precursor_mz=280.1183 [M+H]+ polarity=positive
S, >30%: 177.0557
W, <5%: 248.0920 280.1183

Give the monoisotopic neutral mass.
279.1107
Elemental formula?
C14H17NO5
Annotated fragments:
177.0557 C10H9O3+
Structure, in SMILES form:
C1CCOc2ccc(C(=O)NCCC(=O)OC)cc2O1
Best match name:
methyl 3-[(3,4-dihydro-2H-1,5-benzodioxepin-7-yl)formamido]propanoate
MS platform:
Bruker timsTOF Pro 2
Collision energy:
20 eV
Collision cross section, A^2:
164.3
